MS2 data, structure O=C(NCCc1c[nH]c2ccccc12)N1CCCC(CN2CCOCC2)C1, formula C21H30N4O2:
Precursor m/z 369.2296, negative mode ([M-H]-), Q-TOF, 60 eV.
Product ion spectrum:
116.050 100 C8H6N-
128.050 33 C9H6N-
130.066 53 C9H8N-
142.066 17 C10H8N-
157.077 6 C10H9N2-
185.072 15 C11H9N2O-
